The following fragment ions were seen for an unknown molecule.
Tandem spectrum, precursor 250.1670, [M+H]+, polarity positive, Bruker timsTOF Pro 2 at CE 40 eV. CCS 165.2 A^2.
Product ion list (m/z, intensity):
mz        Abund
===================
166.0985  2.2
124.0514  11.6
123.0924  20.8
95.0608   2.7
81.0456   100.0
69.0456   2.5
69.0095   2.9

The [M+H]+ assignment implies a neutral mass of 250.1670 - 1.0073 = 249.1597 Da.
How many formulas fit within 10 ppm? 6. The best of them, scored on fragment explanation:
C9H20FN5O2 -1.5 ppm, 2%
C12H19N5O +3.1 ppm, 100%
C10H24N3O2P -3.6 ppm, 2%
C12H27NS2 +4.9 ppm, 0%
Record: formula C12H19N5O; mass accuracy +3.1 ppm; RDBE 6; chosen by fragment support.
Explaining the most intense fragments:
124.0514 C5H6N3O+, loss of C7H14N2
123.0924 C7H11N2+, loss of C5H9N3O
81.0456 C4H5N2+, loss of C8H15N3O
Bond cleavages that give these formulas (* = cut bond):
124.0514 *Nc1nc(C(C)C)no1
123.0924 *Cc1cnn(CCC)c1
Record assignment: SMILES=CCCn1cc(CNc2nc(C(C)C)no2)cn1; formula=C12H19N5O
